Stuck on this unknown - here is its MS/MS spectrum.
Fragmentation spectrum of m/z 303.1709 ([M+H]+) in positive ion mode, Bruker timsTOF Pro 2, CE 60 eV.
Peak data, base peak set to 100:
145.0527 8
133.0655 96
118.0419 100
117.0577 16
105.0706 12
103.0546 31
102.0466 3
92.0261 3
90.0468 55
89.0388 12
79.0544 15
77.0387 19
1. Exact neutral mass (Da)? 302.1630
2. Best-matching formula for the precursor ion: C17H23N2O3+
3. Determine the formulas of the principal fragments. 145.0527 C9H7NO+; 117.0577 C8H7N+; 92.0261 C6H4O+; 90.0468 C7H6+; 89.0388 C7H5+; 79.0544 C6H7+; 77.0387 C6H5+
4. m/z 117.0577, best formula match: C8H7N+
5. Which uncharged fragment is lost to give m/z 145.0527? C8H16NO2
6. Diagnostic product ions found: 77.0387 = phenyl
7. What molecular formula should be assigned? C17H22N2O3
8. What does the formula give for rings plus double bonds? 8
9. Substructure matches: alcohol, methoxy, tertiary amine, benzene ring, piperidine
10. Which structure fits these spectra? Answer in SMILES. COc1ccc(-c2nc(CN3CCC(CO)CC3)co2)cc1
